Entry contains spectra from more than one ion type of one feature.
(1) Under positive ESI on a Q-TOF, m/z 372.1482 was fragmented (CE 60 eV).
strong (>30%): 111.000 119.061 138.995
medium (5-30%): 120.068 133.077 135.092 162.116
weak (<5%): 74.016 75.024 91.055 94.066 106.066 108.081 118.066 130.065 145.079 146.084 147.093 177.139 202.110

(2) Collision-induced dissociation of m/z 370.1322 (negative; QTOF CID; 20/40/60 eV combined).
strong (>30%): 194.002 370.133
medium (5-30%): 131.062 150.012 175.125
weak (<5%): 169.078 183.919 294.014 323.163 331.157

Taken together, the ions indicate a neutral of 371.1409 from 372.1482 as [M+H]+; 371.1395 from 370.1322 as [M-H]-.
FORMULA	C20H22ClN3O2
FRAGMENTS	from the [M+H]+ precursor, 162.116 C10H14N2+, 138.995 C7H4ClO+, 135.092 C8H11N2+, 119.061 C7H7N2+, 111.000 C6H4Cl+
SMILES	CC1CN(C)c2ccccc2N(C(=O)CNC(=O)c2cccc(Cl)c2)C1
